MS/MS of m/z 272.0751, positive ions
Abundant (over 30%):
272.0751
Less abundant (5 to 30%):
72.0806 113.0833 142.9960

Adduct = [M+H]+
Neutral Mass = 271.0678
Formula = C12H14FNO3S
Smiles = C(=O)(CS(=O)(=O)c1ccc(F)cc1)N1CCCC1
Name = 2-(4-fluorobenzenesulfonyl)-1-(pyrrolidin-1-yl)ethan-1-one
Instrument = Orbitrap ID-X
Collision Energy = 20% (normalized)
